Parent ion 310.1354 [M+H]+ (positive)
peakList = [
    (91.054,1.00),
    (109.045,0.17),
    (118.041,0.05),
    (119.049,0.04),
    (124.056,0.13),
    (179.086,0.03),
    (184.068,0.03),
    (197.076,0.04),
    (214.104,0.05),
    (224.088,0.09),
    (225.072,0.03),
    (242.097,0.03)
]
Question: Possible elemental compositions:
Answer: C18H16FN3O (+1.2 ppm), C16H21FNO2P (-4.1 ppm), C13H16F5N3 (+5.5 ppm), C14H22ClF2NO2 (-8.4 ppm), C11H21FN3O4P (+8.9 ppm); 34 CHNOPSFCl formulas within 10 ppm
Question: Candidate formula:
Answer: C18H16FN3O
Question: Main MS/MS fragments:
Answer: 124.056 C7H7FN+; 109.045 C7H6F+; 91.054 C7H7+
Question: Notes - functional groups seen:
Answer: amide; benzene ring; imidazole; aryl fluoride
Question: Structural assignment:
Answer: O=C(NCc1ccc(F)cc1)c1ccc(Cn2ccnc2)cc1
Question: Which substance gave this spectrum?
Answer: N-[(4-fluorophenyl)methyl]-4-[(1H-imidazol-1-yl)methyl]benzamide
Question: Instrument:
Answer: Bruker timsTOF Pro 2
Question: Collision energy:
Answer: 40 eV
Question: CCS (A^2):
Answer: 187.7
